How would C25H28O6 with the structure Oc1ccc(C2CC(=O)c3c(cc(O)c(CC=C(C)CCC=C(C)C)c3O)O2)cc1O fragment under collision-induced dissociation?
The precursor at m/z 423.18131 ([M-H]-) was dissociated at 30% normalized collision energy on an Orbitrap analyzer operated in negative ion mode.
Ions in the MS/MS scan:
# DOMINANT, over 30%
135.04486; 287.12707
# INTERMEDIATE, 5 to 30%
261.14795; 423.17877
# MINOR, up to 5%
181.05003; 243.13756; 395.18384
